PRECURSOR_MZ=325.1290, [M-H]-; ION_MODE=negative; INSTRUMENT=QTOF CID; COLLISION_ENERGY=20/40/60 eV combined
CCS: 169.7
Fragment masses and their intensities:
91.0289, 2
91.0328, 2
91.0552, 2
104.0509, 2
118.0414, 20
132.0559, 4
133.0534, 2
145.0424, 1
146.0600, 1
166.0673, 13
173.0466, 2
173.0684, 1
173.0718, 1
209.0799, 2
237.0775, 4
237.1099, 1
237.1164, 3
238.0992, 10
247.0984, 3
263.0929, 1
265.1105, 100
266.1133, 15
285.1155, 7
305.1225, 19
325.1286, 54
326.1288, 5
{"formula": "C15H17F3N4O", "smiles": "O=C(NCc1nnc2ccccn12)C1CCCCC1C(F)(F)F"}
